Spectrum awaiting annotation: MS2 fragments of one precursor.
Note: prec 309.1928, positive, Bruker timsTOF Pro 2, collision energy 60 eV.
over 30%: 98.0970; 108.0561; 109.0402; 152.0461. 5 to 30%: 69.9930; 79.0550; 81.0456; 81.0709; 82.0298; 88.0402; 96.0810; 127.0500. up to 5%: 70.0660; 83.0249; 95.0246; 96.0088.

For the [M+H]+ case the neutral comes to 309.1928 - 1.0073 = 308.1855 Da.
There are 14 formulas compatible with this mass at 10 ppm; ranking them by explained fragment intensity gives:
C15H24N4O3 +2.2 ppm, 100%
C13H29N2O4P -3.1 ppm, 72%
C13H21FN8 -5.8 ppm, 72%
The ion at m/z 152.0461 discriminates the candidates: C15H24N4O3 gives C6H6N3O2+, while C13H21FN8 offers no subformula.
Chosen: C15H24N4O3. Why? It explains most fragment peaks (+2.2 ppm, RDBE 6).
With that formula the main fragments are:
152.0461 C6H6N3O2+, loss of C9H19NO
109.0402 C5H5N2O+, loss of C10H20N2O2
108.0561 C5H6N3+, loss of C10H19NO3
98.0970 C6H12N+, loss of C9H13N3O3
96.0810 C6H10N+, loss of C9H15N3O3
82.0298 C4H4NO+, loss of C11H21N3O2
81.0709 C6H9+, loss of C9H16N4O3
81.0456 C4H5N2+, loss of C11H20N2O3
79.0550 C6H7+, loss of C9H18N4O3
Result: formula C15H24N4O3, SMILES CCCOC1CCCN(C(=O)Nc2ccnc(OC)n2)CC1
